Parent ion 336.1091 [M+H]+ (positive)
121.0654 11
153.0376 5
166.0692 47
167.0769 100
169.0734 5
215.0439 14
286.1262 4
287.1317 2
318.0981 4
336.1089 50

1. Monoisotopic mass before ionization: 335.1014
2. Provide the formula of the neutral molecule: C17H21NO2S2
3. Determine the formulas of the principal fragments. 215.0439 C9H13NOS2+, 167.0769 C9H13NS+, 166.0692 C9H12NS+
4. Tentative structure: COc1cccc(CS(=O)Cc2csc(C3CCCC3)n2)c1
5. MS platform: Bruker timsTOF Pro 2
6. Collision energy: 20 eV
7. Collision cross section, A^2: 171.6
